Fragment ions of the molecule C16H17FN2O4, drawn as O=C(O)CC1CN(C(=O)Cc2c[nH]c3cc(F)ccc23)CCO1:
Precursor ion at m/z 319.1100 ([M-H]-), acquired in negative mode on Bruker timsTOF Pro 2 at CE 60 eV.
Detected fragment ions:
# > 30 %
126.0350 [C9H4N-]	146.0412 [C9H5FN-]	148.0564 [C9H7FN-]
# 5–30 %
134.0394 [C8H5FN-]	144.0672 [C6H10NO3-]
# ≤ 5 %
173.0645	175.0410
CCS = 176.0
